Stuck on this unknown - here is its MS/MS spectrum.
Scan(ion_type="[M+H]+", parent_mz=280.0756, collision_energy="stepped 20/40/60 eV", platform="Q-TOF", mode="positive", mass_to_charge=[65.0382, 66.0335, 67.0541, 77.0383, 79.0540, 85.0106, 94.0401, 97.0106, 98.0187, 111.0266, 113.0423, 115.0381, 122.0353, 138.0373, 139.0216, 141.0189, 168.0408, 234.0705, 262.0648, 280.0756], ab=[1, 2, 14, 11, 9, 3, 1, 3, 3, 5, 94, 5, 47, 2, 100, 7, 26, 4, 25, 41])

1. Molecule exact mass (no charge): 279.0678
2. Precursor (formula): C12H14N3O3S+
3. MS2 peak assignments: 262.0648 C12H12N3O2S+, 168.0408 C6H6N3O3+, 139.0216 C7H7OS+, 122.0353 C5H4N3O+, 113.0423 C6H9S+
4. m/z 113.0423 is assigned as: C6H9S+
5. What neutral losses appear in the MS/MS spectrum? H2O (water) to 262.0648
6. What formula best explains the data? C12H13N3O3S
7. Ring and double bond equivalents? 8
8. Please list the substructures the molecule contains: carboxylic acid; amide; thiophene; pyrazole
9. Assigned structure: Cc1cc(C(=O)Nc2ccn(CC(=O)O)n2)sc1C
10. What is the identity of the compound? 2-[3-(4,5-dimethylthiophene-2-amido)-1H-pyrazol-1-yl]acetic acid
